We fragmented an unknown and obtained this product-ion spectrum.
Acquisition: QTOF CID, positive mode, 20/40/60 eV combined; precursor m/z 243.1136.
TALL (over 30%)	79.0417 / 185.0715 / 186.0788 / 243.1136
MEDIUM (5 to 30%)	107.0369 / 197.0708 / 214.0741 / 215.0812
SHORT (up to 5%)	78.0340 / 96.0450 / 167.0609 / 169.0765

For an [M+H]+ ion, the uncharged species has mass 243.1136 - 1.0073 = 242.1063 Da.
Exam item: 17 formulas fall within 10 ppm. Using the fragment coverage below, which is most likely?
C6H16ClFN6O +2.1 ppm, 69%
C14H14N2O2 +3.3 ppm, 94%
C9H15ClN6 +6.8 ppm, 66%
C7H11FN8O +9.7 ppm, 93%
Tie-break: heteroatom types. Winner C14H14N2O2 (+3.3 ppm, RDBE 9); runner-up C7H11FN8O needs more element kinds.
Identify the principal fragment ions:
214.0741 C12H10N2O2+, loss of C2H5
197.0708 C12H9N2O+, loss of ethanol (C2H6O)
186.0788 C11H10N2O+, loss of C3H5O
185.0715 C11H9N2O+, loss of C3H6O
79.0417 C5H5N+, loss of C9H10NO2
For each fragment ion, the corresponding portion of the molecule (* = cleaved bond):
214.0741 *Oc1ccccc1NC(=O)c1ccncc1
197.0708 *c1ccccc1NC(=O)c1ccncc1
79.0417 *c1ccncc1
Match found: C14H14N2O2 / c1(C(=O)Nc2ccccc2OCC)ccncc1
